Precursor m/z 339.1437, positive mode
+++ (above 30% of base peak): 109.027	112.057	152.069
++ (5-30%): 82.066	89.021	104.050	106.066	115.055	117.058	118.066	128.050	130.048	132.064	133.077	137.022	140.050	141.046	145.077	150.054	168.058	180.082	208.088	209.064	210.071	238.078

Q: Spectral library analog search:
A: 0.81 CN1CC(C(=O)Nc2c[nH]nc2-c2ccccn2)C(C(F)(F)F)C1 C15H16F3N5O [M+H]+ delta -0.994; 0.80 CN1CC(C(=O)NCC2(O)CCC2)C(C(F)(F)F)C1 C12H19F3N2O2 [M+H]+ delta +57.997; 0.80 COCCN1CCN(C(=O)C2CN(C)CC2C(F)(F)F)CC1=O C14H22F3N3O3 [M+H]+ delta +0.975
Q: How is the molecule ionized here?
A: [M+H]+
Q: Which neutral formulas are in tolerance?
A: C11H23FN6OS2 (+1.6 ppm), C10H22N6O5S (-2.4 ppm), C16H17F3N4O (+2.9 ppm), C17H26Cl2F2 (-4.6 ppm), C16H23N2O4P (-9.2 ppm); 56 CHNOPSFCl formulas within 10 ppm
Q: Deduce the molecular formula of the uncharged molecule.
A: C16H17F3N4O
Q: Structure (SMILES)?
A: CN1CC(C(=O)Nc2c[nH]nc2-c2ccccc2)C(C(F)(F)F)C1
Q: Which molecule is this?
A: (3S,4S)-1-methyl-N-(3-phenyl-1H-pyrazol-4-yl)-4-(trifluoromethyl)pyrrolidine-3-carboxamide
Q: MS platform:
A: Bruker timsTOF Pro 2
Q: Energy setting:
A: 60 eV
Q: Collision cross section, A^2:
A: 169.5
